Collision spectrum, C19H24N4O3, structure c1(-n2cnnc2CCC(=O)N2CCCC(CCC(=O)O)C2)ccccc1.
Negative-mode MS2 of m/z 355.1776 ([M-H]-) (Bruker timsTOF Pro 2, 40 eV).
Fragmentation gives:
81.0320 -> I=4; 117.0339 -> I=19; 117.0454 -> I=40; 122.0352 -> I=3 "C5H4N3O-"; 156.1027 -> I=100 "C8H14NO2-";
170.0719 -> I=42 "C10H8N3-"; 172.0879 -> I=12 "C10H10N3-"; 198.0670 -> I=24 "C11H8N3O-"; 235.1563 -> I=3 "C12H19N4O-"
